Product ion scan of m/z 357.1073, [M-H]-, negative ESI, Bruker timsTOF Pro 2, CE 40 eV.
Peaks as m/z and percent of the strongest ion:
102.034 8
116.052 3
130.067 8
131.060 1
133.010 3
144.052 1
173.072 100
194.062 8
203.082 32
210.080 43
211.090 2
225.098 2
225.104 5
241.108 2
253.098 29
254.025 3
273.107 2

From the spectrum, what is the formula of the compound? C16H17F3N2O4
Any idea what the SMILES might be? C1(C(F)(F)F)CN(C(=O)c2ccc(CNC(C)=O)cc2)CC1C(=O)O
